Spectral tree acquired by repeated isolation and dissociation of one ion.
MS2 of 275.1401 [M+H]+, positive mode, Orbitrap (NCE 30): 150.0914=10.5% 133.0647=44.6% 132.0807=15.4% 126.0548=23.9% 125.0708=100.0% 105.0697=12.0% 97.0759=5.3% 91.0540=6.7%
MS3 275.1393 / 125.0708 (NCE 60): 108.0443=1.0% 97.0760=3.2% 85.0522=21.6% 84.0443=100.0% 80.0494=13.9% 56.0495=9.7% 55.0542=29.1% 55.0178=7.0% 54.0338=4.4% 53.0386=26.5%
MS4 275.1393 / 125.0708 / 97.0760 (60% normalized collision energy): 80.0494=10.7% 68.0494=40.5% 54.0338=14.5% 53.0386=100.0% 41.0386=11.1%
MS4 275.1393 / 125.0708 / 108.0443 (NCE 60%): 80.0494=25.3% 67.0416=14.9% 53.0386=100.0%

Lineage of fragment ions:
C15H19N2O3+, minus C9H10O2 gives C6H9N2O+, minus CO gives C5H9N2+
C15H19N2O3+, minus C9H10O2 gives C6H9N2O+, minus H3N gives C6H6NO+
What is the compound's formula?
C15H18N2O3
Any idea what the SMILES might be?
c1cccc(C2(NC(=O)CC3CCNC3=O)COC2)c1
